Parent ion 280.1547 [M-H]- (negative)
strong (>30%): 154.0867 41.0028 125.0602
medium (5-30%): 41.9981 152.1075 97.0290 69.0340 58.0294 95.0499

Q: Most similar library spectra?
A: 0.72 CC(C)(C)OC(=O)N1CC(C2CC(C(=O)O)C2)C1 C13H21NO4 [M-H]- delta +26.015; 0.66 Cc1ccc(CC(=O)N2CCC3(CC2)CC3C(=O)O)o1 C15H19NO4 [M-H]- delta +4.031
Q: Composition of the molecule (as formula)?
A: C15H23NO4
Q: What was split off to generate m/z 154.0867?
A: C7H10O2
Q: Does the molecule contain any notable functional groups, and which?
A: carboxylic acid, amide, piperidine
Q: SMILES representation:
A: C(CC1CCCO1)C(=O)N1CCC2(CC1)CC2C(=O)O
Q: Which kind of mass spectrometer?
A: Orbitrap ID-X
Q: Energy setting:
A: NCE 60
